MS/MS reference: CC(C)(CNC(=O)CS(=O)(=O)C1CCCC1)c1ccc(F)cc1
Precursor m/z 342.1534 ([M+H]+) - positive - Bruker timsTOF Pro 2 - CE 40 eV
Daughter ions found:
> [109.045, 100]
> [151.092, 17]
> [123.061, 8]
> [105.996, 8]
> [194.097, 4]
> [72.044, 4]
> [123.024, 3]
> [124.007, 3]
> [154.067, 2]
CCS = 179.7
